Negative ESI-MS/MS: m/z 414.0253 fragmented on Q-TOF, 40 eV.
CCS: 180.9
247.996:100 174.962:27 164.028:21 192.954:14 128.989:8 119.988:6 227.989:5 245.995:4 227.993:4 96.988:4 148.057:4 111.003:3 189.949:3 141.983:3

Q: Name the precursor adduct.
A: [M+HCOO]-
Q: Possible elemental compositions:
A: C13H17ClFNO4S2 (-0.2 ppm), C9H14ClF2NO10 (-0.9 ppm), C11H17Cl2F3NO3P (-1.1 ppm), C18H12Cl2F3N (-7.6 ppm); 151 CHNOPSFCl formulas within 10 ppm
Q: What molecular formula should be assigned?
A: C13H17ClFNO4S2
Q: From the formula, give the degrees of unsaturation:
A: 5
Q: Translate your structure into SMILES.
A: CC(CS(C)(=O)=O)N(C1CC1)S(=O)(=O)c1ccc(Cl)cc1F
